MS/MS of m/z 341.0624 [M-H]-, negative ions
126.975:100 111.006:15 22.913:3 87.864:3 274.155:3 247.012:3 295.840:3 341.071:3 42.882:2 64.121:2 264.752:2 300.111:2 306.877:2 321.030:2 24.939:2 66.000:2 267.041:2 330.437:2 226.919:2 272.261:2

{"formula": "C14H13ClF2N4O2", "fragments": "126.975 C6HClF-, 111.006 C6HF2-", "smiles": "C1COC(c2ncn[nH]2)C1CNC(=O)c1cc(F)c(Cl)cc1F", "instrument": "Bruker timsTOF Pro 2", "collision_energy": "60 eV", "ccs": "179.9"}
